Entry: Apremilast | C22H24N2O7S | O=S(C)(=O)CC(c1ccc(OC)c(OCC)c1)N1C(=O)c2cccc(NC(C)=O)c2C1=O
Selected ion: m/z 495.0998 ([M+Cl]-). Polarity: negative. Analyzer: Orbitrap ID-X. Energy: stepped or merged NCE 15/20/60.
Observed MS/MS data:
strong (>30%): 78.9855 [CH3O2S-] 459.1220 [C22H23N2O7S-]
medium (5-30%): 63.9620 [O2S-] 161.0351 [C8H5N2O2-]
